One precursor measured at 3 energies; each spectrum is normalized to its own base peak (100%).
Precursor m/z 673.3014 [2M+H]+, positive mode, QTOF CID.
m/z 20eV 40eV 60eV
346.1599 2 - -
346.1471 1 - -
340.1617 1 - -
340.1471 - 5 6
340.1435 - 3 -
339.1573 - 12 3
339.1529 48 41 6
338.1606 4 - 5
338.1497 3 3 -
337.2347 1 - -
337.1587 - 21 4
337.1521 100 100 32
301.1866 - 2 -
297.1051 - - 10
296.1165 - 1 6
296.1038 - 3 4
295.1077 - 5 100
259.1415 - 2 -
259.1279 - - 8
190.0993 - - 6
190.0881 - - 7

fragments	295.1077 C12H16ClN6O+
formula	C15H21ClN6O
smiles	c1(Cl)c(N2CCC(c3nncn3C(C)C)CC2)cnn(C)c1=O
